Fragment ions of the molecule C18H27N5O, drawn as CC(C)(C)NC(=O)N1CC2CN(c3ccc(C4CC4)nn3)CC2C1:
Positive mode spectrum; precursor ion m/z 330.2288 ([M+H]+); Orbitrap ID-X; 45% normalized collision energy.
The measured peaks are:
mz	121.075	148.086	186.102	198.102	229.145	231.160	257.140	274.167
I	6	5	22	11	11	100	49	39
